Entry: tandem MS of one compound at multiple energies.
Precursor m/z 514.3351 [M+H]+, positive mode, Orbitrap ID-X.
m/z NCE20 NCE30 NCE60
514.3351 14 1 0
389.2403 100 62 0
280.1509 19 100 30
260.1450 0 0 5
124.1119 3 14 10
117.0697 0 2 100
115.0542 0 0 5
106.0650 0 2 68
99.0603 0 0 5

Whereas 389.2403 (C23H31F2N2O+) is the most intense fragment under gentle conditions, 117.0697 (C9H9+) prevails under harsh ones.
Question: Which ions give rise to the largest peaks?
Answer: 389.2403 C23H31F2N2O+, 280.1509 C16H20F2NO+, 124.1119 C8H14N+, 117.0697 C9H9+, 106.0650 C7H8N+
Question: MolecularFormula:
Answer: C29H41F2N5O
Question: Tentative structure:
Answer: Cc1nnc(C(C)C)n1C1CC2CCC(C1)N2CCC(NC(=O)C1CCC(F)(F)CC1)c1ccccc1
Question: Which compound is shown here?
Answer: Maraviroc
